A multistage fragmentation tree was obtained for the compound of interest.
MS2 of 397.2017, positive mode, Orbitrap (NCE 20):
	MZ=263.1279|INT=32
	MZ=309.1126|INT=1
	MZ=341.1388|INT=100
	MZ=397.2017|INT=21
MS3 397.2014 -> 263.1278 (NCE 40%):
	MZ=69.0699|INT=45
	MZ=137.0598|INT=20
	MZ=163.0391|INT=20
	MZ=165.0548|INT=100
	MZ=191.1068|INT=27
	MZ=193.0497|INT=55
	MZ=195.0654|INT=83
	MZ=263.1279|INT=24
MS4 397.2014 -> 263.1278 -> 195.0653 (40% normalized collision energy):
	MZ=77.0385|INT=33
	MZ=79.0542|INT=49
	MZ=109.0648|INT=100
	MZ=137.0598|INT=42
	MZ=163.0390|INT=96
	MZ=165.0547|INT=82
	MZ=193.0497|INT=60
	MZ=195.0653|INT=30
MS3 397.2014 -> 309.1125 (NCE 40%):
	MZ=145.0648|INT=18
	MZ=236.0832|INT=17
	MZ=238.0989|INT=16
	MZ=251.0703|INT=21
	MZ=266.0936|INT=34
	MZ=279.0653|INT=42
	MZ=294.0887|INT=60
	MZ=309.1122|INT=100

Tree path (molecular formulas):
C24H29O5+ -(C9H10O)-> C15H19O4+ -(C5H8)-> C10H11O4+
C24H29O5+ -(C5H12O)-> C19H17O4+
1. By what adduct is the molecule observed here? [M+H]+
2. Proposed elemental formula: C24H28O5
3. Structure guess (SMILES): COc1ccc(C=CC(=O)c2c(OC)cc(OC)c(CC=C(C)C)c2OC)cc1
